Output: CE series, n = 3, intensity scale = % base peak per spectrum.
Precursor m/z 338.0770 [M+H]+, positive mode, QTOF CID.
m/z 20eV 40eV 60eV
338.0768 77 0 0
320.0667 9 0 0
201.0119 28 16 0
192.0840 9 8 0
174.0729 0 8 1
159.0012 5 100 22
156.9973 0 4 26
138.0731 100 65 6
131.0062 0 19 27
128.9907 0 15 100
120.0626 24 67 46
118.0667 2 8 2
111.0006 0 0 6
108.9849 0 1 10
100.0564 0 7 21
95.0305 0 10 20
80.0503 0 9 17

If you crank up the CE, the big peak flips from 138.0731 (C5H10F2NO+) to 128.9907 (C6H3ClF+).
Formula	C14H15ClF3NO3
Smiles	O=C(CCOc1ccc(Cl)c(F)c1)N1CC(F)(F)CC1CO
